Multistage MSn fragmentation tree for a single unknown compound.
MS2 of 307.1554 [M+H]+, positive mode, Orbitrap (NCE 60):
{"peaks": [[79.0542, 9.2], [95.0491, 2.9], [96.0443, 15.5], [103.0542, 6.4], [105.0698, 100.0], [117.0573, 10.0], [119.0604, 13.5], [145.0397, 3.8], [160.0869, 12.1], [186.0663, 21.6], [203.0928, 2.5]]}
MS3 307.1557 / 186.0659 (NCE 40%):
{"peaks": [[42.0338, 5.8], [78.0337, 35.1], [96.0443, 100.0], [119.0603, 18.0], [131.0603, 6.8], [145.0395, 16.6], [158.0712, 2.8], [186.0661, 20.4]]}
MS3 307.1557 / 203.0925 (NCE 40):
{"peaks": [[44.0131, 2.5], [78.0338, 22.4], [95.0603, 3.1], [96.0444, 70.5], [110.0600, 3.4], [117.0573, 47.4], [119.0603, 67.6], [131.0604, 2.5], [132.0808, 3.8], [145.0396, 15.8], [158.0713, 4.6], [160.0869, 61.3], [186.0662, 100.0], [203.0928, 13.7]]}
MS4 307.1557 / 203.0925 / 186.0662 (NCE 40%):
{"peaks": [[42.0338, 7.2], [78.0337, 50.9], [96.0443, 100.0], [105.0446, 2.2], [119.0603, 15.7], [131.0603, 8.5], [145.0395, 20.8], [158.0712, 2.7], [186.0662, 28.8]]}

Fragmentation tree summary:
C18H19N4O+, minus C8H11N gives C10H8N3O+
C18H19N4O+, minus C8H8 gives C10H11N4O+, minus H3N gives C10H8N3O+
FORMULA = C18H18N4O
SMILES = Cc1c(C(=O)NC(C)c2ccccc2)cnn1-c1ccccn1
